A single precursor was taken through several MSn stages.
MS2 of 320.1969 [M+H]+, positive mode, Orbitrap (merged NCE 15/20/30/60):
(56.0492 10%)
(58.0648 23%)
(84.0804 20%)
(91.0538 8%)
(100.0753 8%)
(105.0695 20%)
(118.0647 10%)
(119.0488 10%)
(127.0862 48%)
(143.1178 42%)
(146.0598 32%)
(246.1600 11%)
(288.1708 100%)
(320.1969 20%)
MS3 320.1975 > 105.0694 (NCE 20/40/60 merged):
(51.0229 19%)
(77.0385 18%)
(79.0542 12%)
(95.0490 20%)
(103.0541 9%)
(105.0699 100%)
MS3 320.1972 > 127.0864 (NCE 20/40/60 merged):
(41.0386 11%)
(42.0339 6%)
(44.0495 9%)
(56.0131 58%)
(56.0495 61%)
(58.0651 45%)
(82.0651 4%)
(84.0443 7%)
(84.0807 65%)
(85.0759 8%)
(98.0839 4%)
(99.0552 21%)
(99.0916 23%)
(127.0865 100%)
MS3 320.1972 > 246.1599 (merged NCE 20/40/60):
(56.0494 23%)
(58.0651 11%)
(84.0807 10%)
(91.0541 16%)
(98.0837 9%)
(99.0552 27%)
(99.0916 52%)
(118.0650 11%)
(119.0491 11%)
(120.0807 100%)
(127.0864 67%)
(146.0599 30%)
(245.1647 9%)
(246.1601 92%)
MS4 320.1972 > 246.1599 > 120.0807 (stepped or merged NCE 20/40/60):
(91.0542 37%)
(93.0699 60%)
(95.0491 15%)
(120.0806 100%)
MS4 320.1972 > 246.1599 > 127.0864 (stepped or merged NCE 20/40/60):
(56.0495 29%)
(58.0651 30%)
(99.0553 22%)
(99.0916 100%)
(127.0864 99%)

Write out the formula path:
C17H26N3O3+ -(C9H17N3O3)-> C8H9+
C17H26N3O3+ -(C11H15NO2)-> C6H11N2O+
C17H26N3O3+ -(C3H6O2)-> C14H20N3O+ -(C6H10N2O)-> C8H10N+
C17H26N3O3+ -(C3H6O2)-> C14H20N3O+ -(C8H9N)-> C6H11N2O+
Formula	C17H25N3O3
Smiles	COCc1ccccc1CNC(=O)N1CCCN(C(C)=O)CC1
